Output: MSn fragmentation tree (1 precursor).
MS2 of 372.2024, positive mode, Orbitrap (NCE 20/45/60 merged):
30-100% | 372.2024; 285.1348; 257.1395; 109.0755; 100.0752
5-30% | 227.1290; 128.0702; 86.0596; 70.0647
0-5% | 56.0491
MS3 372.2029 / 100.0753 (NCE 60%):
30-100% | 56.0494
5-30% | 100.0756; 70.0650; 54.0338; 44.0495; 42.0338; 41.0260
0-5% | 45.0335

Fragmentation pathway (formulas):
C19H26N5O3+, minus C14H16N4O2 gives C5H10NO+
What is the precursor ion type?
[M+H]+
Which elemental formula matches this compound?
C19H25N5O3
Structure, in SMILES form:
Cc1cc(C)n(-c2nc3c(c(=O)n2CC(=O)N2CCOCC2)CCCC3)n1
